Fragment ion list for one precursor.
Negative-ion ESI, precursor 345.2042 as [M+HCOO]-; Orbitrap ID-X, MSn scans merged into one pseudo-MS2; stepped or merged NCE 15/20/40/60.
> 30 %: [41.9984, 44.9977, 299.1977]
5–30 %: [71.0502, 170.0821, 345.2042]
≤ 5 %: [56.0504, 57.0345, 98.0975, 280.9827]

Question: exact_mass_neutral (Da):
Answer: 300.2049
Question: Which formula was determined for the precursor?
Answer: C16H29N2O6-
Question: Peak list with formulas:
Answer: 299.1977 C15H27N2O4-, 170.0821 C8H12NO3-, 71.0502 C4H7O-, 41.9984 CNO-
Question: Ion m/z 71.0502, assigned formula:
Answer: C4H7O-
Question: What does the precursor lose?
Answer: CH2O2 (formic acid from the adduct) to 299.1977
Question: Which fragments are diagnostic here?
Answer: 41.9984 = cyanate
Question: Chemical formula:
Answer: C15H28N2O4
Question: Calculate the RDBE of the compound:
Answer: 3
Question: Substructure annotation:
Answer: alcohol; urea; morpholine
Question: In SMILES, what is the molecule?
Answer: CC(C)C1CN(C(=O)NCCC2(O)CCOCC2)CCO1
Question: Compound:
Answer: N-[2-(4-hydroxyoxan-4-yl)ethyl]-2-(propan-2-yl)morpholine-4-carboxamide
